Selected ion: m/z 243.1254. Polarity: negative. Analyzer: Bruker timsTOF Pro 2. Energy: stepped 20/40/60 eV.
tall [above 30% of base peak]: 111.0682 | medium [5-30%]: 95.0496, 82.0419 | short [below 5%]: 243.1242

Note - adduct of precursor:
[M-H]-
Theoretical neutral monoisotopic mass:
244.1324
Formulas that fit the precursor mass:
C5H18ClFN8 (-0.1 ppm), C13H16N4O (+1.1 ppm), C10H17FN4O2 (-3.6 ppm), C12H20O5 (+6.6 ppm); 9 CHNOPSFCl formulas within 10 ppm
Molecular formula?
C13H16N4O
Deduce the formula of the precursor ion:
C13H15N4O-
For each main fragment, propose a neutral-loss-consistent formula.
111.0682 C4H7N4-; 82.0419 C3H4N3-
Name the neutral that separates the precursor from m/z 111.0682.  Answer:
C9H8O
Assigned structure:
Cc1cccc(CC(=O)NCc2n[nH]c(C)n2)c1
Putative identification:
N-[(5-methyl-1H-1,2,4-triazol-3-yl)methyl]-2-(3-methylphenyl)acetamide
